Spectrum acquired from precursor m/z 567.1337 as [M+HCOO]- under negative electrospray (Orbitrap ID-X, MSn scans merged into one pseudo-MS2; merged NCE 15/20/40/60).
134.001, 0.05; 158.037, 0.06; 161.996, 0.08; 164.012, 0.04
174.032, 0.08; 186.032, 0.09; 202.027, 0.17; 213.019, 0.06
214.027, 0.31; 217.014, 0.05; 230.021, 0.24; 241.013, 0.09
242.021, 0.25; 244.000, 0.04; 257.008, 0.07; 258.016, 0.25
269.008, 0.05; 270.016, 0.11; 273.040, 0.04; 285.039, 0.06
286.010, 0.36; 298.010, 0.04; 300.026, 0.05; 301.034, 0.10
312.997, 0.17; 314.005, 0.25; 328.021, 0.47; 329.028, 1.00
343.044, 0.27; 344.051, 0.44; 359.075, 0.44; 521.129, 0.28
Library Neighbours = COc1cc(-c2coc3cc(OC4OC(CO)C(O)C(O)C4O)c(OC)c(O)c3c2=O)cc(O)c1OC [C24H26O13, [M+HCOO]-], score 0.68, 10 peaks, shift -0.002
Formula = C24H26O13
Fragments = 359.075 C18H15O8-; 344.051 C17H12O8-; 286.010 C14H6O7-
Smiles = COc1cc(OC)c(-c2coc3cc(OC4OC(CO)C(O)C(O)C4O)c(OC)c(O)c3c2=O)cc1O
